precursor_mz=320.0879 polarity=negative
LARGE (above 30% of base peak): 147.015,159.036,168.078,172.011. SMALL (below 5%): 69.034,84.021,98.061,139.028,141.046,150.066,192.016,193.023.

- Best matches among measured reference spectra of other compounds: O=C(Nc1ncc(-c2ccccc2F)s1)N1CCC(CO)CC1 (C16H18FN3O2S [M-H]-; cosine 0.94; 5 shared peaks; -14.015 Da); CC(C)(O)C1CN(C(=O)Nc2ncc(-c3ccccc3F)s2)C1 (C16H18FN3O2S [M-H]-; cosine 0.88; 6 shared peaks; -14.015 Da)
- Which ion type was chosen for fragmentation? [M-H]-
- Candidate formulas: C16H20NO2PS (-0.2 ppm), C15H16FN3O2S (+1.4 ppm), C12H20ClF4NS (+3.3 ppm), C13H15F4N3S (+9.0 ppm); 61 CHNOPSFCl formulas within 10 ppm
- What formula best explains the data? C15H16FN3O2S
- Annotated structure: O=C(Nc1ncc(-c2ccccc2F)s1)N1CCC(O)CC1
- Which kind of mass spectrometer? Bruker timsTOF Pro 2
- CE: 60 eV
- CCS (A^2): 178.4
